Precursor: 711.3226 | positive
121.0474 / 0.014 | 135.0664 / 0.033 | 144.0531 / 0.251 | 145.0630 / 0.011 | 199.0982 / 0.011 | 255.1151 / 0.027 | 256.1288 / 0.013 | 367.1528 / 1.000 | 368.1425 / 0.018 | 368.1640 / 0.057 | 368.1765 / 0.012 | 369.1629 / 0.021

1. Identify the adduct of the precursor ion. [2M+H]+
2. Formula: C16H25N3O4S
3. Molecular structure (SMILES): CC(C)Oc1ccc(C(=O)N2CCN(S(=O)(=O)N(C)C)CC2)cc1
4. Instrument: Bruker timsTOF Pro 2
5. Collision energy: 60 eV
6. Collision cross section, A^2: 279.6
